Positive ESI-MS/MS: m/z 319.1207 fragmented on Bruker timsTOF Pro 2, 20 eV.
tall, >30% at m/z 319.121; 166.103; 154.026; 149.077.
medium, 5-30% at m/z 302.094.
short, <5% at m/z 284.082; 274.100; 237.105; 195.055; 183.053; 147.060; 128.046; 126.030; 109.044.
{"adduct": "[M+H]+", "formula": "C15H15FN4O3", "precursor_ion": "C15H16FN4O3+", "rdbe": "10", "smiles": "O=c1[nH]c(=O)[nH]c(C(=O)N2CCc3ccc(F)cc3C2C)c1N"}
